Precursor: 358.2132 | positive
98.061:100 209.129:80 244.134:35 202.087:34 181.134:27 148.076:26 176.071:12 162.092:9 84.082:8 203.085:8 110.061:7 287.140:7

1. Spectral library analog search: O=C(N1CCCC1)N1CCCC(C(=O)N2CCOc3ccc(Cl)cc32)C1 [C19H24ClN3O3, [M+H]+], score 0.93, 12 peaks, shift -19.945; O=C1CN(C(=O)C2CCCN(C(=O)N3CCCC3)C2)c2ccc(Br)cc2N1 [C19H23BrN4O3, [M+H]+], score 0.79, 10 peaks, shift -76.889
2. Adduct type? [M+H]+
3. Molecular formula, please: C20H27N3O3
4. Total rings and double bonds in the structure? 9
5. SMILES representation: Cc1ccc2c(c1)OCCN2C(=O)C1CCCN(C(=O)N2CCCC2)C1
6. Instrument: Bruker timsTOF Pro 2
7. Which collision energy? 40 eV
8. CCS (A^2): 187.3
